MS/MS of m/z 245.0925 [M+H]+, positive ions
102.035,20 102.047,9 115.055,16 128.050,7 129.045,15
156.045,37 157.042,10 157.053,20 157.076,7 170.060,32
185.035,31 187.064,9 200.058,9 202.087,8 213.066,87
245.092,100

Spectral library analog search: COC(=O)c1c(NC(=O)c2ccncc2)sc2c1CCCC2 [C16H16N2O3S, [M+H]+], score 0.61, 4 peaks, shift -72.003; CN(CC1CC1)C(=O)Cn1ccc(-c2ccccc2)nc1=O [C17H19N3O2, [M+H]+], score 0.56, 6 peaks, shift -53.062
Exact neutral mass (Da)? 244.0848
Possible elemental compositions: C13H12N2O3 (+1.8 ppm), C10H19ClF2S (-4.8 ppm), C9H16F3O2P (+5.0 ppm), C7H14F2N2O5 (-7.6 ppm), C11H9FN6 (-8.4 ppm); 21 CHNOPSFCl formulas within 10 ppm
Molecular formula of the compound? C13H12N2O3
Main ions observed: 213.066 C12H9N2O2+; 200.058 C11H8N2O2+; 185.035 C10H5N2O2+
Deduced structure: COCCc1nc(-c2cc3ccccc3o2)no1
Common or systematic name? 3-(1-benzofuran-2-yl)-5-(2-methoxyethyl)-1,2,4-oxadiazole
Instrument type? Bruker timsTOF Pro 2
Collision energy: 20/40/60 eV combined
Collision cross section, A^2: 149.7
